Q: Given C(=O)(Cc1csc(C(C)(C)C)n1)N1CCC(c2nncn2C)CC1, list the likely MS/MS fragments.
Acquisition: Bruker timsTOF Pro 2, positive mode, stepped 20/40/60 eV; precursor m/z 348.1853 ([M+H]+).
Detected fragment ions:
ms2 = [(70.995, 2), (82.065, 8, "C5H8N+"), (84.055, 5, "C3H6N3+"), (98.006, 12, "C4H4NS+"), (109.076, 3, "C6H9N2+"), (150.103, 9, "C8H12N3+"), (154.069, 12, "C8H12NS+"), (165.113, 5, "C8H13N4+"), (167.040, 4), (167.130, 100, "C8H15N4+"), (182.064, 37, "C9H12NOS+"), (184.061, 2), (348.186, 66, "C17H26N5OS+")]
Collision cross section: 176.1
